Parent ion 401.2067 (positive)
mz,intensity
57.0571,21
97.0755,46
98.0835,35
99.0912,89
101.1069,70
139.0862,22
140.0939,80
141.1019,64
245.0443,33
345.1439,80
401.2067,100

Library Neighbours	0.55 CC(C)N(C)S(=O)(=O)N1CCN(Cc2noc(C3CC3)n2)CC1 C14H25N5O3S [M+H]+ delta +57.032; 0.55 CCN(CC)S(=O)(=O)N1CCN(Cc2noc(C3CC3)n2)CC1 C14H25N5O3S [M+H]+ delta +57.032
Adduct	[M+H]+
Formula	C22H28N2O5
Fragments	345.1439 C18H21N2O5+, 141.1019 C7H13N2O+, 140.0939 C7H12N2O+, 101.1069 C5H13N2+, 99.0912 C5H11N2+
Smiles	Cc1cc(=O)oc2c3c(cc(OCC(=O)N4CCN(C)CC4)c12)OC(C)(C)CC3
Instrument	Orbitrap ID-X
Collision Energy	NCE 30%
